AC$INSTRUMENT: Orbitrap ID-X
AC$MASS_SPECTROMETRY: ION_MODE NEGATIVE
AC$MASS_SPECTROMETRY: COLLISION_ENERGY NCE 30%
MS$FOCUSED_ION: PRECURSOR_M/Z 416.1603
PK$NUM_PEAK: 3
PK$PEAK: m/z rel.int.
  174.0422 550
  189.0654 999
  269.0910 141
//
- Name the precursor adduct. [M-H]-
- Formula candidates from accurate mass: C10H25F5N7O3P (-0.2 ppm), C18H28ClN3O6 (+2.2 ppm), C24H23N3O4 (-3.1 ppm), C16H32FNO6S2 (+5.0 ppm); 70 CHNOPSFCl formulas within 5 ppm
- Formula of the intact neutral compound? C24H23N3O4
- Elucidated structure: COc1ccc2cc(C(=O)NC(Cc3ccccc3)C(=O)NCc3ccco3)[nH]c2c1
